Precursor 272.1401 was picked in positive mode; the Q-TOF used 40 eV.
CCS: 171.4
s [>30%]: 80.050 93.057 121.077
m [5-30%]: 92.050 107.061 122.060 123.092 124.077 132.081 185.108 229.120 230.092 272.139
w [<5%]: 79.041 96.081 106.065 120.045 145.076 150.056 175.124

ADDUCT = [M+H]+
PRECURSOR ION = C15H18N3O2+
FORMULA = C15H17N3O2
SMILES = CN(Cc1ccncc1)C(=O)c1onc2c1CCCC2
